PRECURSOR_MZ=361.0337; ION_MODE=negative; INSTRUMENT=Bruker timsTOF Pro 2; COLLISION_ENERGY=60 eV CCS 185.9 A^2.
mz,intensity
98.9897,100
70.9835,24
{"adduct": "[M-H]-", "formula": "C16H12ClFN4OS", "precursor_ion": "C16H11ClFN4OS-", "rdbe": "12", "groups": "amide, thioether, benzene ring, aryl fluoride, aryl chloride", "smiles": "O=C(Nc1cc(Cl)ccc1F)c1ccc(CSc2nnc[nH]2)cc1", "name": "N-(5-chloro-2-fluorophenyl)-4-[(4H-1,2,4-triazol-3-ylsulfanyl)methyl]benzamide"}
